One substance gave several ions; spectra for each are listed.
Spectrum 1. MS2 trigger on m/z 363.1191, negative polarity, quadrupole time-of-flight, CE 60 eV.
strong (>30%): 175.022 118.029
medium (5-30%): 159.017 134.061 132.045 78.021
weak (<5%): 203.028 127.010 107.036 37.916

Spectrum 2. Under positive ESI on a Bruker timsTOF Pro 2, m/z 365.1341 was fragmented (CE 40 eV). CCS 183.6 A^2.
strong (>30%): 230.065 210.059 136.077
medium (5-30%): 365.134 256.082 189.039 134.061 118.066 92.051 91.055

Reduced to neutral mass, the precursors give 364.1264 from 363.1191 as [M-H]-, 364.1268 from 365.1341 as [M+H]+.
Molecular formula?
C16H15F3N6O
Note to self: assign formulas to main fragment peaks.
from the [M+H]+ precursor, 256.082 C10H9F3N5+; 230.065 C8H7F3N5+; 189.039 C6H4F3N4+; 136.077 C8H10NO+; 134.061 C8H8NO+
Deduced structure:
Oc1ccccc1N1CCN(c2ccc3nnc(C(F)(F)F)n3n2)CC1
